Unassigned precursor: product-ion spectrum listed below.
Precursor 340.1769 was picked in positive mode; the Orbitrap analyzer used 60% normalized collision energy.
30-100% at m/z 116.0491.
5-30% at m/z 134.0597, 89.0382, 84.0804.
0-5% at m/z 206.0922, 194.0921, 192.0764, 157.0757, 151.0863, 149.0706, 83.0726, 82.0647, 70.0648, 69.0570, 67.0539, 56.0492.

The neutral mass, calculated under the [M+H]+ assumption, is 340.1769 - 1.0073 = 339.1696 Da.
At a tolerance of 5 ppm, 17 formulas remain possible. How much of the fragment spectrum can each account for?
C18H21N5O2 +0.3 ppm, 100%
C15H22FN5O3 -3.1 ppm, 100%
C16H26N3O3P -4.6 ppm, 100%
Coverage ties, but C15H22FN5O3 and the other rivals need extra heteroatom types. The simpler C18H21N5O2 is right (+0.3 ppm; RDBE 11).
Explained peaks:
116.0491 C8H6N+, loss of C10H16N4O2
89.0382 C7H5+, loss of C11H17N5O2
84.0804 C5H10N+, loss of C13H12N4O2; tetrahydropyridinium (piperidine type)
82.0647 C5H8N+, loss of C13H14N4O2
Interpreted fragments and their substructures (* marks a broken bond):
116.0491 *Cc1ccccc1C#N
89.0382 *Cc1ccccc1*
82.0647 *C1CCCN(*)C1
Annotated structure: Alogliptin (C18H21N5O2), Cn1c(=O)cc(N2CCCC(N)C2)n(Cc2ccccc2C#N)c1=O
Stereo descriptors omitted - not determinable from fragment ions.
